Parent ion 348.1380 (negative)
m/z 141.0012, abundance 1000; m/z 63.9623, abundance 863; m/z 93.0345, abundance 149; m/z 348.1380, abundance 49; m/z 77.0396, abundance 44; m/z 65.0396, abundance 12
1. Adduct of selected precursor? [M-H]-
2. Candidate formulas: C17H23N3O3S (-2.1 ppm), C19H24ClNO3 (+2.3 ppm), C10H20FN9O2S (+2.3 ppm); 33 CHNOPSFCl formulas within 5 ppm
3. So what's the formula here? C17H23N3O3S
4. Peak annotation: 141.0012 C6H5O2S-, 77.0396 C6H5-, 63.9623 O2S-
5. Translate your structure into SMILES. Cc1cc(NC(=O)CCCS(=O)(=O)c2ccccc2)n(C(C)C)n1
6. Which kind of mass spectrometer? Orbitrap ID-X, MSn scans merged into one pseudo-MS2
7. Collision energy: NCE 20/30/40/60 merged
